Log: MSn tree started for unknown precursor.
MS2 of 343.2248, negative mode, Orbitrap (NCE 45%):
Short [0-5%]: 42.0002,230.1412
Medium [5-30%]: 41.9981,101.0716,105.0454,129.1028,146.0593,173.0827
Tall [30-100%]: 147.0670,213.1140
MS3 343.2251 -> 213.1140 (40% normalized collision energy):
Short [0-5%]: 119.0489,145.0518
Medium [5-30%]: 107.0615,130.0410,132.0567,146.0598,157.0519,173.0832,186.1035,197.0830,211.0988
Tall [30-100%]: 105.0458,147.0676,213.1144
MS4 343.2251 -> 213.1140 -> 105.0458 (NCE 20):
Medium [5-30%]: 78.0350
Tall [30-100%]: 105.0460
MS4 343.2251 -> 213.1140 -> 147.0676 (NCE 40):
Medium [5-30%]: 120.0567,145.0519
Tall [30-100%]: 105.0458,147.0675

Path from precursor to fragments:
C18H27N6O- -(C6H14N2O)-> C12H13N4- -(C6H8N2)-> C6H5N2-
C18H27N6O- -(C6H14N2O)-> C12H13N4- -(C5H6)-> C7H7N4-
adduct: [M-H]-
formula: C18H28N6O
smiles: CCN(CC)CC(=O)NCC1CC(Nc2ncnc3cc(C)[nH]c23)C1
